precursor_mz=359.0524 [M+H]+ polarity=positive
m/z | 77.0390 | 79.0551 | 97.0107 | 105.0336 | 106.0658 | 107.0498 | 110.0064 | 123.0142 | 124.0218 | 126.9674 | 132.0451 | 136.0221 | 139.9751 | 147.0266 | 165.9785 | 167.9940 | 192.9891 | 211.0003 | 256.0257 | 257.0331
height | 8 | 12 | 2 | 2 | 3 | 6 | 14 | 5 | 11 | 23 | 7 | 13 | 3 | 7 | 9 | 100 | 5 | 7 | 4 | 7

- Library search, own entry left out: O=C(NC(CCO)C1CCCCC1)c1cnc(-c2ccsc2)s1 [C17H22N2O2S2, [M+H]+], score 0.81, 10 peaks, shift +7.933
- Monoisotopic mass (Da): 358.0446
- Which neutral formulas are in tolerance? C17H14N2O3S2 (+1.5 ppm), C9H11Cl2F3N8 (+4.3 ppm), C18H15O4PS (+6.3 ppm); 156 CHNOPSFCl formulas within 10 ppm
- So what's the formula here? C17H14N2O3S2
- Which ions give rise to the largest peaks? 167.9940 C7H6NS2+; 165.9785 C7H4NS2+; 132.0451 C8H6NO+; 79.0551 C6H7+; 77.0390 C6H5+
- Going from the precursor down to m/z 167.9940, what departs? C10H9NO3
- Peaks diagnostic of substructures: 77.0390 = phenyl
- Connectivity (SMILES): c1ccc(C(CC(=O)O)NC(=O)c2cnc(-c3ccsc3)s2)cc1
- Which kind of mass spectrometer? Bruker timsTOF Pro 2
- Energy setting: 60 eV
- Collision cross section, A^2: 189.1
